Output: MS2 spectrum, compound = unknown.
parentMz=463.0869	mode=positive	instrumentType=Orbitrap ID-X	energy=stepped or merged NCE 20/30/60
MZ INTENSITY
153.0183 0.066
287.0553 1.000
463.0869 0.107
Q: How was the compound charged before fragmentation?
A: [M+H]+
Q: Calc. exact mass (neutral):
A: 462.0798
Q: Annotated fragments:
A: 287.0553 C15H11O6+, 153.0183 C7H5O4+
Q: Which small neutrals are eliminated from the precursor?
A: C6H8O6 (an anhydro-hexuronic acid) to 287.0553
Q: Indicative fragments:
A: 153.0183 = flavonoid A-ring RDA ion (1,3A+)
Q: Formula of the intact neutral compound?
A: C21H18O12
Q: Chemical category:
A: Flavonoid glycosides
Q: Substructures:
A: carboxylic acid; phenol; alcohol; glycoside; benzene ring
Q: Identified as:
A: Luteolin 3'-o-glucuronide
Q: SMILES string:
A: O=C(O)C1OC(Oc2cc(-c3cc(=O)c4c(O)cc(O)cc4o3)ccc2O)C(O)C(O)C1O
